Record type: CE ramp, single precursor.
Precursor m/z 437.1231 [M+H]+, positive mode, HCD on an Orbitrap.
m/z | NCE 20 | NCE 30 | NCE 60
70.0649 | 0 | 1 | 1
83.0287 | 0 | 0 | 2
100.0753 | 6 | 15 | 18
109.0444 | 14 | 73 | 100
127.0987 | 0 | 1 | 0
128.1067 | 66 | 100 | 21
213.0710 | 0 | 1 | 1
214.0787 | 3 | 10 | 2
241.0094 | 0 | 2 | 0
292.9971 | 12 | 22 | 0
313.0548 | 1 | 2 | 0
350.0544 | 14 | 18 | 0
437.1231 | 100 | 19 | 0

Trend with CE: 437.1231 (C21H27BrFN2O2+) dominant early, 109.0444 (C7H6F+) dominant late.
Q: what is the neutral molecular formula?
C21H26BrFN2O2
SMILES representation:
c1cc(Br)cc(CNCCCN2CCOCC2)c1OCc1ccccc1F
Identified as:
N-{5-bromo-2-[(2-fluorobenzyl)oxy]benzyl}-N-[3-(4-morpholinyl)propyl]amine
